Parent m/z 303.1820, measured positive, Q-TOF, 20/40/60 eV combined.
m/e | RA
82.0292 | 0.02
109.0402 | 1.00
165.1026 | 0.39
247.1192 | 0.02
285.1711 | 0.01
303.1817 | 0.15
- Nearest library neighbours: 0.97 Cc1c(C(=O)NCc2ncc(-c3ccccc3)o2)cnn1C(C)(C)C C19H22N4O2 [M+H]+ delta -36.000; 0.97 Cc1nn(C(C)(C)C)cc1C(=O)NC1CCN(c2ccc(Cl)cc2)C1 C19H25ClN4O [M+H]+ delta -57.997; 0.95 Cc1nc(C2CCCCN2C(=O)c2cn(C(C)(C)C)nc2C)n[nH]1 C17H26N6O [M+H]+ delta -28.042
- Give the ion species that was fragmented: [M+H]+
- Neutral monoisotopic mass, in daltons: 302.1743
- Determine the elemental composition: C16H22N4O2
- Main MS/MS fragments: 165.1026 C9H13N2O+, 109.0402 C5H5N2O+
- Tentative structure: Cc1nn(C(C)(C)C)cc1C(=O)NCc1cccc(CO)n1
- Molecule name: 1-tert-butyl-N-{[6-(hydroxymethyl)pyridin-2-yl]methyl}-3-methyl-1H-pyrazole-4-carboxamide
